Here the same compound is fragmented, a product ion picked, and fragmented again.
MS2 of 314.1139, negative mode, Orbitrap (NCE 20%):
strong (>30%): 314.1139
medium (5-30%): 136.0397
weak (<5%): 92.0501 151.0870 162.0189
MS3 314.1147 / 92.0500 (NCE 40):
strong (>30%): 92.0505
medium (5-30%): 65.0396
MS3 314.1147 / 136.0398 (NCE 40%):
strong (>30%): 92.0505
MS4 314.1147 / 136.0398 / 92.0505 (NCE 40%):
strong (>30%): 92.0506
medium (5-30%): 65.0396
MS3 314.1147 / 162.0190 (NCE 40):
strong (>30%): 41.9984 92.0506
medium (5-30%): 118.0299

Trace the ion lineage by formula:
C16H16N3O4-, minus C10H10N2O4 gives C6H6N-
C16H16N3O4-, minus C9H10N2O2 gives C7H6NO2-, minus CO2 gives C6H6N-
C16H16N3O4-, minus C8H12N2O gives C8H4NO3-
{"adduct": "[M-H]-", "formula": "C16H17N3O4", "smiles": "CCc1n[nH]c(=O)c(C(=O)Nc2ccc(C(=O)O)cc2)c1CC"}
